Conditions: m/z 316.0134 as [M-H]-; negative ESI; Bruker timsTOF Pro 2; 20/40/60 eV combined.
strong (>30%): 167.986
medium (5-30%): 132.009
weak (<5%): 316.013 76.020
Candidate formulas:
C14H8ClN3O4 (+1.1 ppm), C8H11F3N3O3PS (-1.3 ppm), C11H12Cl2F3NO2 (+3.0 ppm), C8H10ClF2N3O6 (-6.1 ppm); 74 CHNOPSFCl formulas within 10 ppm
Provide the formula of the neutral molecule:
C14H8ClN3O4
Identify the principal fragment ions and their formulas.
167.986 C7H3ClNO2-, 132.009 C7H2NO2-
Rings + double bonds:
12
SMILES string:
O=c1oc2cc(Cl)ccc2n1Cc1nc(-c2ccco2)no1
